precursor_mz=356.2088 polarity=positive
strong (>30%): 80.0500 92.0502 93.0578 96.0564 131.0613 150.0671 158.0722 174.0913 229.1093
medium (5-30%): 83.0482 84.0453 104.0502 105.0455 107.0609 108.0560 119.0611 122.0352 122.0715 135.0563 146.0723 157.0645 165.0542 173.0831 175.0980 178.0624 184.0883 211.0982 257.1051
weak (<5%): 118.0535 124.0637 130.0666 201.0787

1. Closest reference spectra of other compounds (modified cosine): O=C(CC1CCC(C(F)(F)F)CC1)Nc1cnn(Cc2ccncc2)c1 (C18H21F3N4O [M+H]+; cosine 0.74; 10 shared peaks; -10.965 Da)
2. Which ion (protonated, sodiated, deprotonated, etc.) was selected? [M+H]+
3. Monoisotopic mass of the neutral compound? 355.2008
4. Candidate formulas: C16H26FN5O3 (-1.3 ppm), C19H25N5O2 (+2.0 ppm), C14H26ClN9 (+4.4 ppm), C17H24F3N5 (+8.8 ppm); 33 CHNOPSFCl formulas within 10 ppm
5. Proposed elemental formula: C19H25N5O2
6. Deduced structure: n1cc(NC(=O)C2CC(=O)N(C(CC)CC)C2)cn1Cc1ccncc1
7. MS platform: Bruker timsTOF Pro 2
8. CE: 60 eV
9. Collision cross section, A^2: 179.9
